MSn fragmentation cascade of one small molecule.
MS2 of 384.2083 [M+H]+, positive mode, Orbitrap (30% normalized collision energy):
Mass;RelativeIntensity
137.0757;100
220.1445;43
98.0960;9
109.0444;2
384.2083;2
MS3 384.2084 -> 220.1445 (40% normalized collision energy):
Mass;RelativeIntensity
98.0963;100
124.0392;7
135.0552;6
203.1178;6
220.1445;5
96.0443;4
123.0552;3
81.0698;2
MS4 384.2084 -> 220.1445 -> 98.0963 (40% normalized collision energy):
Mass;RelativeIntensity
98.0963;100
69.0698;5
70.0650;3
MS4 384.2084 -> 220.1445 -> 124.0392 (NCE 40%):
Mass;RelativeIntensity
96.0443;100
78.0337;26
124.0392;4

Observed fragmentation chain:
C22H27FN3O2+ -(C10H9FO)-> C12H18N3O+ -(C6H6N2O)-> C6H12N+
Formula: C22H26FN3O2
Smiles: CC(C)(C(=O)N1CCC(CNC(=O)c2ccccn2)CC1)c1ccc(F)cc1
